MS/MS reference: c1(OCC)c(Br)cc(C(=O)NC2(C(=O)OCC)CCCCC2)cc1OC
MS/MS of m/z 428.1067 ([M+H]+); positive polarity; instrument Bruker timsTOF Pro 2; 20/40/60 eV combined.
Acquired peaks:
(172.9604, 6) <C6H6BrO+>;(200.9555, 15) <C7H6BrO2+>;(228.9504, 100) <C8H6BrO3+>;(256.9811, 79) <C10H10BrO3+>;(354.0702, 25) <C16H21BrNO3+>;(382.0656, 10) <C17H21BrNO4+>;(428.1080, 6) <C19H27BrNO5+>
Ion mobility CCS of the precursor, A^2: 196.2
